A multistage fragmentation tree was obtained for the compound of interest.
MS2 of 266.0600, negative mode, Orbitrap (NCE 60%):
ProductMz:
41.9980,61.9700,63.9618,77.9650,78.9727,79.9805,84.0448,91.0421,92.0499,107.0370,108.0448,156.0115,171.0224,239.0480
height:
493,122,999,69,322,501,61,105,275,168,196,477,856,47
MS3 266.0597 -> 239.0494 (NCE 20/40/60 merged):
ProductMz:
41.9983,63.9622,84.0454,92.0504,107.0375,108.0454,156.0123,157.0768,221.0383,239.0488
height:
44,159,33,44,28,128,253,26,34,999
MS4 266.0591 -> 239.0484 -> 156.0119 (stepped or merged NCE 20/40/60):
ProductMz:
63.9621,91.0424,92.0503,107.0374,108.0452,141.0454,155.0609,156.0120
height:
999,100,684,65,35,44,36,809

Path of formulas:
C11H12N3O3S- -(CHN)-> C10H11N2O3S- -(C4H5NO)-> C6H6NO2S-
1. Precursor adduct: [M-H]-
2. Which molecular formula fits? C11H13N3O3S
3. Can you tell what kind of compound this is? Benzenoids > Benzene and substituted derivatives > Benzenesulfonamides
4. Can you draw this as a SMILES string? c1(NS(=O)(=O)c2ccc(N)cc2)onc(C)c1C
5. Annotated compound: sulfisoxazole
